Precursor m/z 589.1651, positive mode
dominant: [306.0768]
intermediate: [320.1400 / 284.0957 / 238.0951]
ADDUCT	[2M+Na]+
FORMULA	C13H17NO4S
FRAGMENTS	306.0768 C13H17NNaO4S+
INSTRUMENT	Bruker timsTOF Pro 2
COLLISION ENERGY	40 eV
CCS	231.1
